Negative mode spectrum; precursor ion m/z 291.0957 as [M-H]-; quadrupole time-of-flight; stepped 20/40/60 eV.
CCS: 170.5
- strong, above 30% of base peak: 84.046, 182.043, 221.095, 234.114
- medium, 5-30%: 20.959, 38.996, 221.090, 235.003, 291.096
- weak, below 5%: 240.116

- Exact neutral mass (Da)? 292.1035
- Best-matching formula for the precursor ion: C12H14F3N2O3-
- Major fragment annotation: 221.095 C11H13N2O3-, 182.043 C6H7F3NO2-, 84.046 C4H6NO-
- m/z 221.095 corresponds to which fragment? C11H13N2O3-
- Which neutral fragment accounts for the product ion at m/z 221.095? CHF3
- Provide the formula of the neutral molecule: C12H15F3N2O3
- How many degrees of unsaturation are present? 5
- Key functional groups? amide, alcohol, trifluoromethyl
- Predicted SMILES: CCC(NC(=O)c1cc(C2CC2)no1)C(O)C(F)(F)F
